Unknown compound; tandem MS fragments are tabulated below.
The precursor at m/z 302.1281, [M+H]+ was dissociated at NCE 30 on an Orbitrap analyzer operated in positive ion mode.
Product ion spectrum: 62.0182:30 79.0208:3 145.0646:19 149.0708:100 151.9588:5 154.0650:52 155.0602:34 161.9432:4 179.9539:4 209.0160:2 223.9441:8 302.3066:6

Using [M+H]+, the arithmetic 302.1281 - 1.0073 gives 301.1208 Da for M.
The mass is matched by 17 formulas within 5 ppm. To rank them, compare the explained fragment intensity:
C9H13F2N9O -1.0 ppm, 78%
C19H15N3O -2.3 ppm, 78%
C11H19N5O3S -0.1 ppm, 58%
Tie-break: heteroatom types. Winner C19H15N3O (-2.3 ppm, RDBE 14); runner-up C9H13F2N9O needs more element kinds.
Explaining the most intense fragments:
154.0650 C11H8N+, loss of C8H8N2O
149.0708 C8H9N2O+, loss of C11H7N
Final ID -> Cc1cc(C)n(N=Cc2ccc3ccccc3c2)c(=O)c1C#N | C19H15N3O
Chiral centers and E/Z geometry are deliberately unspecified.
